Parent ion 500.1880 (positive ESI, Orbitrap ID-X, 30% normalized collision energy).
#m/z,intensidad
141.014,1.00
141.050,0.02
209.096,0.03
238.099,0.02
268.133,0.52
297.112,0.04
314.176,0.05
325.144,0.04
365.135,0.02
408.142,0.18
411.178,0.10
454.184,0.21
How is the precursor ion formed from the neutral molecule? [M+H]+
Monoisotopic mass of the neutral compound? 499.1806
State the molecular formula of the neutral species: C27H27F2NO6
What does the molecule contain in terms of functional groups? carboxylic acid; amide; methoxy; benzene ring; aryl fluoride
Which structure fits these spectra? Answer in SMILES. CCOCc1cc(OC)c(-c2ccc(CC(NC(=O)c3c(F)cccc3F)C(=O)O)cc2)c(OC)c1
What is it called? Firategrast
